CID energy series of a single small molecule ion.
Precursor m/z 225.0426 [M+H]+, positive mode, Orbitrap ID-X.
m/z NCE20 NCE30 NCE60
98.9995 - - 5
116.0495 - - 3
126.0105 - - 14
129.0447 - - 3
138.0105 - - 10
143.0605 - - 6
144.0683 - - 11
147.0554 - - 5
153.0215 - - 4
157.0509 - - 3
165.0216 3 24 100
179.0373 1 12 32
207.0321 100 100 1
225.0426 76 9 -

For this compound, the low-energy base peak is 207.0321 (C10H8ClN2O+) and the high-energy base peak is 165.0216 (C8H6ClN2+).
1. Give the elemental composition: C10H9ClN2O2
2. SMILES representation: O=C(O)CCc1nc2c(Cl)cccc2[nH]1
